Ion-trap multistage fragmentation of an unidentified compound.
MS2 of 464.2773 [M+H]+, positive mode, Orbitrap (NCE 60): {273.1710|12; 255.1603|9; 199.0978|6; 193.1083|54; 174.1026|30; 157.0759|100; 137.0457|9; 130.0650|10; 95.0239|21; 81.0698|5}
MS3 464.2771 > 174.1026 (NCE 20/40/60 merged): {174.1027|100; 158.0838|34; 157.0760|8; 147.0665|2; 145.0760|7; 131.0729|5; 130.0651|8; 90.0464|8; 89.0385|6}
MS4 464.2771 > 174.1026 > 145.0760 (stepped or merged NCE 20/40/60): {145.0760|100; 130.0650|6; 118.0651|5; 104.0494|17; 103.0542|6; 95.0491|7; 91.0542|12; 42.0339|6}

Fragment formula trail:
C25H34N7O2+ -(C15H22N4O2)-> C10H12N3+ -(CH3N)-> C9H9N2+
What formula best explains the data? C25H33N7O2. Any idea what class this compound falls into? Organoheterocyclic compounds > Azoles > Imidazoles. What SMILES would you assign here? C(CCC)Nc1ncc(C(=O)NCc2ccc(-n3ccnc3)cc2)c(NC2CCC(O)CC2)n1.
